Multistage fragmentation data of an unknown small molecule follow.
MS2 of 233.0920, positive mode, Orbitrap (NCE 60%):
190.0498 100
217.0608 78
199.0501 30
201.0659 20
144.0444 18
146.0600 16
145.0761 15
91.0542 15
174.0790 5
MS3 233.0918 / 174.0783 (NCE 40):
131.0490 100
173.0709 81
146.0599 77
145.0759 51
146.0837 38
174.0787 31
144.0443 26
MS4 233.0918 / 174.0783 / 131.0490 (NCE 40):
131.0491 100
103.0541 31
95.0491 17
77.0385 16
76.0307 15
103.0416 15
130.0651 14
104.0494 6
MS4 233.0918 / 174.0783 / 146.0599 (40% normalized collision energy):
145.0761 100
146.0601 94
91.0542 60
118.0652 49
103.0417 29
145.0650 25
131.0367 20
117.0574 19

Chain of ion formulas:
C12H13N2O3+, minus C2H3O2 gives C10H10N2O+, minus CH3N2 gives C9H7O+
C12H13N2O3+, minus C2H3O2 gives C10H10N2O+, minus CH2N gives C9H8NO+
What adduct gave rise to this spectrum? [M+H]+. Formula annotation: C12H12N2O3. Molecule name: 4-methoxy-3-(1-methyl-1H-pyrazol-5-yl)benzoic acid. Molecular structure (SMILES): COc1ccc(C(=O)O)cc1-c1ccnn1C.
